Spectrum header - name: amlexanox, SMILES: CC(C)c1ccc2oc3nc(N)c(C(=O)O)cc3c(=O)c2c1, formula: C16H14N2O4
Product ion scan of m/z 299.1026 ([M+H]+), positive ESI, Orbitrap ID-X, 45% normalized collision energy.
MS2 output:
strong (>30%): 213.065 244.096 256.096 257.055 281.092
medium (5-30%): 182.096 214.049 223.062 238.085 239.045 253.096 299.102
weak (<5%): 41.038 226.086 255.112 266.067
